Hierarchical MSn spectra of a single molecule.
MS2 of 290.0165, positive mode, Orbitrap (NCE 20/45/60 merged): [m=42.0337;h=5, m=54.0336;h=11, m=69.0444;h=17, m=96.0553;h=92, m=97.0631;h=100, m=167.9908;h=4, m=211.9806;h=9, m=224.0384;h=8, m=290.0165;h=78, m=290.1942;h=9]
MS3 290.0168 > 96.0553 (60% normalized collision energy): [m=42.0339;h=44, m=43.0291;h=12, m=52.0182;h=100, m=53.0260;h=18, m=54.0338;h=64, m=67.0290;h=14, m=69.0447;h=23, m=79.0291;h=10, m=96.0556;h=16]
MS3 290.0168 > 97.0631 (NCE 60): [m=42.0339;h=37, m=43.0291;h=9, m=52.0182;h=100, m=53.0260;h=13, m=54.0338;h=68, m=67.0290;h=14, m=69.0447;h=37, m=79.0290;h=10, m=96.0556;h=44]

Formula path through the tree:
C10H10ClFN3O2S+ -(C6H4ClFO2S)-> C4H6N3+
C10H10ClFN3O2S+ -(C6H3ClFO2S)-> C4H7N3+
Question: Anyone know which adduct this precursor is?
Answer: [M+H]+
Question: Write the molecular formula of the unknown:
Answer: C10H9ClFN3O2S
Question: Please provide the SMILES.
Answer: Cn1ccc(NS(=O)(=O)c2cccc(Cl)c2F)n1
Question: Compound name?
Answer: 3-chloro-2-fluoro-N-(1-methyl-1H-pyrazol-3-yl)benzene-1-sulfonamide
